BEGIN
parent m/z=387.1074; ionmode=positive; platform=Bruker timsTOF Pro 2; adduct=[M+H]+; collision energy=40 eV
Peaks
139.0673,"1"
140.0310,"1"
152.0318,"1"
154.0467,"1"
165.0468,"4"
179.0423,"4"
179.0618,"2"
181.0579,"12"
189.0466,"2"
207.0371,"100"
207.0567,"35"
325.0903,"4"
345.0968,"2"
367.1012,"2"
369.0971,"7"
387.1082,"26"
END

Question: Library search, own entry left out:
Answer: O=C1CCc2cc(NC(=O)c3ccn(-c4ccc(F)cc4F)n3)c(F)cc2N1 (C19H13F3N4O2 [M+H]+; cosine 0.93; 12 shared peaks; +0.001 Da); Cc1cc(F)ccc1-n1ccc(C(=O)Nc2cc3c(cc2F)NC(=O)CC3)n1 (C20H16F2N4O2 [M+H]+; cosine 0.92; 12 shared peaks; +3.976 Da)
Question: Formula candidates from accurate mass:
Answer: C19H13F3N4O2 (+2.8 ppm), C14H20ClN6O3P (-5.6 ppm), C13H24Cl2F4N2S (+7.2 ppm); 173 CHNOPSFCl formulas within 10 ppm
Question: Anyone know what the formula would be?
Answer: C19H13F3N4O2
Question: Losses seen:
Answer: H2O (water) to 369.0971
Question: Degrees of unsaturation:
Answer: 14
Question: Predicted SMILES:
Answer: C1CC(=O)Nc2cc(F)c(NC(=O)c3ccn(-c4c(F)cccc4F)n3)cc21
Question: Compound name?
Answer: 1-(2,6-difluorophenyl)-N-(7-fluoro-2-oxo-1,2,3,4-tetrahydroquinolin-6-yl)-1H-pyrazole-3-carboxamide
